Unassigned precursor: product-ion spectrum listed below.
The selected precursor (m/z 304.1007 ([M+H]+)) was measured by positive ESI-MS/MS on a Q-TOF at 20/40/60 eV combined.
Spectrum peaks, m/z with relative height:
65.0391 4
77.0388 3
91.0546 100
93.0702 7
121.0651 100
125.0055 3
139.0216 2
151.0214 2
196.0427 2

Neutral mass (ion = [M+H]+): 304.1007 - 1.0073 = 303.0934 Da.
formula_candidates=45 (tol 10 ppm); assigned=C16H17NO3S; error=+1.7 ppm; rdbe=9
Proposed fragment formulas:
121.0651 C8H9O+, loss of C8H9NO2S
93.0702 C7H9+, loss of C9H9NO3S
91.0546 C7H7+, loss of C9H11NO3S; benzyl/tropylium
65.0391 C5H5+, loss of C11H13NO3S
Top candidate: 2-[(4-hydroxyphenyl)sulfanyl]-N-[(2-methoxyphenyl)methyl]acetamide, C16H17NO3S, SMILES COc1ccccc1CNC(=O)CSc1ccc(O)cc1
